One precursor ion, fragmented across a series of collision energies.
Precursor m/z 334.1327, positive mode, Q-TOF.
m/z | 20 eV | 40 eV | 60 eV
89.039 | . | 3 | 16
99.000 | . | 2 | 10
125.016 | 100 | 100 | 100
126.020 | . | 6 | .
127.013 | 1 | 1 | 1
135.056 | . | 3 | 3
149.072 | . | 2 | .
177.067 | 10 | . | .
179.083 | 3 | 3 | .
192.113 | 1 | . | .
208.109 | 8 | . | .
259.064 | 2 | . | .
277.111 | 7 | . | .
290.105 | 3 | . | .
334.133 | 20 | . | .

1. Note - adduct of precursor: [M+H]+
2. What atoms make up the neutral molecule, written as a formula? C17H20ClN3O2
3. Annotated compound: rac-(5R,7S)-N-[(4-chlorophenyl)methyl]-N,5,7-trimethyl-1H,4H,5H,7H-pyrano[3,4-c]pyrazole-3-carboxamide
4. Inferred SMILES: C(c1ccc(Cl)cc1)N(C)C(=O)c1n[nH]c2c1CC(C)OC2C
